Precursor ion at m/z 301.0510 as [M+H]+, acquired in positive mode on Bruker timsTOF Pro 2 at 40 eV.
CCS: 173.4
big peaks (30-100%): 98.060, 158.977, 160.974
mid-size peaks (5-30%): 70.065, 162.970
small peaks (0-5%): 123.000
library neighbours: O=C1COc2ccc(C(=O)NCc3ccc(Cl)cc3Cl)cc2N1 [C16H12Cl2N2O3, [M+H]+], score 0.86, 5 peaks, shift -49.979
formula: C13H14Cl2N2O2
groups: amide, lactam, benzene ring, aryl chloride
smiles: c1cc(CNC(=O)C2CCCC(=O)N2)c(Cl)cc1Cl
